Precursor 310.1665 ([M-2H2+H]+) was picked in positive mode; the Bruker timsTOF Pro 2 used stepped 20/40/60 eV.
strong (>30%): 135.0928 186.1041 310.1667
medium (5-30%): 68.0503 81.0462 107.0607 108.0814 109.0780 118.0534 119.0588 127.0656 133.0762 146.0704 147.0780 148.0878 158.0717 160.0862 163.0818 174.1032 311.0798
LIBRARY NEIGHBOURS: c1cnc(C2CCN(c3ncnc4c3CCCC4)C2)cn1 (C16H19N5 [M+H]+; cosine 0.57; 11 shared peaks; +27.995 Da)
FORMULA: C17H23N5O
PRECURSOR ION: C17H20N5O+
FRAGMENTS: 186.1041 C11H12N3+; 135.0928 C8H11N2+; 133.0762 C8H9N2+; 118.0534 C7H6N2+; 107.0607 C6H7N2+
SMILES: n1ccc(OC)cc1N1CCN(c2cc(CC)nc(C)n2)CC1
